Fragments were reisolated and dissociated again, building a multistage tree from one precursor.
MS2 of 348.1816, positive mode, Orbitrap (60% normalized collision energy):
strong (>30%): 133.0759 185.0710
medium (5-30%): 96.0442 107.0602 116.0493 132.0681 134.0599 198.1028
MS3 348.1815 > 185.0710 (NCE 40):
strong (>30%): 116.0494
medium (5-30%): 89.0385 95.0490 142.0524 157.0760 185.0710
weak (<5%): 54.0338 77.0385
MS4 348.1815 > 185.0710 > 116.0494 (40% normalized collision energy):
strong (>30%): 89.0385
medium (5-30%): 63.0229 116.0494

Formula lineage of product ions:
C20H22N5O+ -(C9H13N3)-> C11H9N2O+ -(C3H3NO)-> C8H6N+
Adduct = [M+H]+
Formula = C20H21N5O
Smiles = CN(C(=O)c1cc(-c2ccccc2)nn1C)C1CN(c2ccccn2)C1
